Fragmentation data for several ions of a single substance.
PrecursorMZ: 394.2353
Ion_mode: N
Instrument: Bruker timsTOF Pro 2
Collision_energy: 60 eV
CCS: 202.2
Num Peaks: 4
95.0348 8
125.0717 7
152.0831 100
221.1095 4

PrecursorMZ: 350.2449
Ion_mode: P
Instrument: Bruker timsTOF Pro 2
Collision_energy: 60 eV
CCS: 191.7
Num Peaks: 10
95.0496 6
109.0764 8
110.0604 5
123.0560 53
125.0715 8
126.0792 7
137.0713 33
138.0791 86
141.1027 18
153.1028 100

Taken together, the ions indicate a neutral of 349.2371 from 394.2353 as [M+HCOO]-; 349.2376 from 350.2449 as [M+H]+.
Q: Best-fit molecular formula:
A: C19H31N3O3
Q: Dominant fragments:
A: from the [M+H]+ precursor, 153.1028 C8H13N2O+; 141.1027 C7H13N2O+; 138.0791 C7H10N2O+; 137.0713 C7H9N2O+; 123.0560 C6H7N2O+
Q: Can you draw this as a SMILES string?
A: CCc1nn(C)c(OC)c1CNC(=O)C1CC(O)(C2CCCCC2)C1
